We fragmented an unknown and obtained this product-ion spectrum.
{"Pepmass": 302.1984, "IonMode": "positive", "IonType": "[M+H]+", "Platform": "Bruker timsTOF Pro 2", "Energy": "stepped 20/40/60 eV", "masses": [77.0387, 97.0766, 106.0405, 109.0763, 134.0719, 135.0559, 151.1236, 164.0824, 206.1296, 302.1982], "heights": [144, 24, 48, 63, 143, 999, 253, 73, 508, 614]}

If [M+H]+ is correct, the neutral compound is 302.1984 - 1.0073 = 301.1911 Da.
Exam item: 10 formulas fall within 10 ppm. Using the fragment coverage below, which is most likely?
C13H24FN5O2 -0.9 ppm, 21%
C8H25ClFN9 +1.9 ppm, 81%
C14H28N3O2P -2.6 ppm, 21%
C16H23N5O +2.9 ppm, 100%
The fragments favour C16H23N5O (+2.9 ppm; RDBE 8).
Peak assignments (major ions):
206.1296 C11H16N3O+, loss of C5H8N2
164.0824 C8H10N3O+, loss of C8H14N2
151.1236 C9H15N2+, loss of C7H9N3O
135.0559 C7H7N2O+, loss of C9H17N3
134.0719 C7H8N3+, loss of C9H16N2O
This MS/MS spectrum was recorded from Cc1cc(C)n(CC(C)CNC(=O)c2cc(C3CC3)[nH]n2)n1, which has the formula C16H23N5O.
